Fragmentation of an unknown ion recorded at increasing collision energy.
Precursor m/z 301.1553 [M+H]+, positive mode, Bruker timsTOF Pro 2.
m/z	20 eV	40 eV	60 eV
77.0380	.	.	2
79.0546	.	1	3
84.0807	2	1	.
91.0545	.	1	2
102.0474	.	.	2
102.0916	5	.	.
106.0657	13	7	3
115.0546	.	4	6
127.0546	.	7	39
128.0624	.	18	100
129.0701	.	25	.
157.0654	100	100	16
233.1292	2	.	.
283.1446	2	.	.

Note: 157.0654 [C11H9O+] is the top peak at low CE, replaced by 128.0624 [C10H8+] once the energy is high.
Fragments: 157.0654 C11H9O+, 129.0701 C10H9+, 128.0624 C10H8+, 127.0546 C10H7+, 106.0657 C7H8N+
Formula: C17H20N2O3
Smiles: O=C(NCC1(O)CCC1)NC(c1ccccc1)c1ccco1
